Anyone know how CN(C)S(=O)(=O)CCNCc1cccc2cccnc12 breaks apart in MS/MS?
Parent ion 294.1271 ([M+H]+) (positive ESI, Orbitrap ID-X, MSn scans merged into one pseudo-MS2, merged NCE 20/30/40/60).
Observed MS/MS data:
BIG PEAKS, above 30% of base peak: 115.0542,142.0651,160.0757,249.0693. MID-SIZE PEAKS, 5-30%: 63.0228,89.0385,116.0494,134.0600,141.0572,171.0916,294.1272. SMALL PEAKS, below 5%: 65.0385,113.0385,114.0463,132.0569,140.0494.
